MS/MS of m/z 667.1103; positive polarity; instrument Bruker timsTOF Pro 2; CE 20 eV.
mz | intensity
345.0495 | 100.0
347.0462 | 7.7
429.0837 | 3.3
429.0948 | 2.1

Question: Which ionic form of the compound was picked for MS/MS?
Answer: [2M+Na]+
Question: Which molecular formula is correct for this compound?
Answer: C12H13F3N2O3S
